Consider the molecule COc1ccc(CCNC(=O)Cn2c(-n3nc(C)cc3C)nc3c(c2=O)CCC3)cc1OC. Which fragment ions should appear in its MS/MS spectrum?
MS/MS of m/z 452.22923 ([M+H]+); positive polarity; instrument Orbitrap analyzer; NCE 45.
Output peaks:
109.07593 (0.45) C6H9N2+
165.09108 (0.26) C10H13O2+
177.09115 (0.08) C11H13O2+
194.11765 (0.07) C11H16NO2+
213.11376 (0.08) C12H13N4+
231.12428 (1.00) C12H15N4O+
243.12433 (0.52) C13H15N4O+
271.11946 (0.20) C14H15N4O2+
